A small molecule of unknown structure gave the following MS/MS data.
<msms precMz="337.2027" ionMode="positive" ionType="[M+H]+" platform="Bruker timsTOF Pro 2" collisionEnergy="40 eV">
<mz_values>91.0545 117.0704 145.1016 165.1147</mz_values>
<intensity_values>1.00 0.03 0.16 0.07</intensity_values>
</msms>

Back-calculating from [M+H]+, 337.2027 - 1.0073 yields a neutral mass of 336.1954 Da.
formula_candidates=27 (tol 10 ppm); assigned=C20H24N4O; error=+1.2 ppm; rdbe=11
Peak-by-peak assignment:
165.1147 C8H13N4+, loss of C12H12O
145.1016 C11H13+, loss of C9H12N4O
91.0545 C7H7+, loss of C13H18N4O; benzyl/tropylium
Output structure O=C(N1CCN(c2cccnn2)CC1)C1(Cc2ccccc2)CCC1, formula C20H24N4O.
